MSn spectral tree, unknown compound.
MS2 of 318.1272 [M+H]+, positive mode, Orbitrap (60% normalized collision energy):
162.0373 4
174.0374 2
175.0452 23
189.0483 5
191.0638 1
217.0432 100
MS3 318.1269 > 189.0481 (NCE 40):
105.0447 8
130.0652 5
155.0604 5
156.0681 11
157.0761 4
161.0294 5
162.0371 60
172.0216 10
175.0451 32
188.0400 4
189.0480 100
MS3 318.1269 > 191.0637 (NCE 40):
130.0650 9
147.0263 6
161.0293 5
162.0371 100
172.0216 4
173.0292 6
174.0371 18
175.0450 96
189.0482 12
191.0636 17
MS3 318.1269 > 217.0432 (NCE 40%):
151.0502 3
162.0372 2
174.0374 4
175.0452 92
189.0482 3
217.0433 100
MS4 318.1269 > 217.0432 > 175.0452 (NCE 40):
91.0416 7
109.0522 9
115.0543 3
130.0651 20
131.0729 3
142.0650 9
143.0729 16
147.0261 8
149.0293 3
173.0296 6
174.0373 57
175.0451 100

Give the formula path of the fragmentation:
C16H20N3O2S+ -(C6H11NO2)-> C10H9N2S+
C16H20N3O2S+ -(C6H9NO2)-> C10H11N2S+
C16H20N3O2S+ -(C5H11NO)-> C11H9N2OS+ -(CNO)-> C10H9NS+
Chemical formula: C16H19N3O2S
Which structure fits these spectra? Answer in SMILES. O=C(NCc1ccnc(-c2cccs2)c1)NC1CCOCC1
